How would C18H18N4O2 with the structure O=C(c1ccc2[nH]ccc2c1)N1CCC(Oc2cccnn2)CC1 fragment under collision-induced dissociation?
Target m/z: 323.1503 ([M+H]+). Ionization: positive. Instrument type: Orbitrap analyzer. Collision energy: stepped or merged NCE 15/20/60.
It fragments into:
- Dominant (30-100%): 144.044
- Intermediate (5-30%): 134.060 227.118
- Minor (0-5%): 67.054 130.065
